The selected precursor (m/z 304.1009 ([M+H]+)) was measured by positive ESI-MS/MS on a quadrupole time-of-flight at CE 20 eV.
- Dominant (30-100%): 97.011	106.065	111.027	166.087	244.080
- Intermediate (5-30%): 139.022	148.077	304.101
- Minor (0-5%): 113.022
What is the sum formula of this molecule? C16H17NO3S. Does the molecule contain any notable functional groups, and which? carboxylic acid; amide; benzene ring; thiophene. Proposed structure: O=C(O)CCc1ccc(NC(=O)CCc2ccsc2)cc1.
